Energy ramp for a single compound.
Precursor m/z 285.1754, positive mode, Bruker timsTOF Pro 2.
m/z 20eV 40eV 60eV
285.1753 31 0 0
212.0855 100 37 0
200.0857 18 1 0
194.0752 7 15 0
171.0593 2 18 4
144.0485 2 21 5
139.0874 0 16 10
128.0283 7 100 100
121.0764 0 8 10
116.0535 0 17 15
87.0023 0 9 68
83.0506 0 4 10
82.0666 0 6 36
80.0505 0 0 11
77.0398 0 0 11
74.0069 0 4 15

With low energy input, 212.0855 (C9H14N3OS+) is the prominent product ion; with high energy input, 128.0283 (C4H6N3S+) is.
Question: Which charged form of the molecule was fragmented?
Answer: [M+H]+
Question: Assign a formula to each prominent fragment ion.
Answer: 212.0855 C9H14N3OS+, 200.0857 C8H14N3OS+, 194.0752 C9H12N3S+, 139.0874 C7H11N2O+, 128.0283 C4H6N3S+, 121.0764 C7H9N2+, 87.0023 C2H3N2S+, 83.0506 C5H7O+
Question: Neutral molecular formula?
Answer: C13H24N4OS
Question: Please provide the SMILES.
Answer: Cc1nsc(N2CCC(CO)(NCC(C)C)CC2)n1
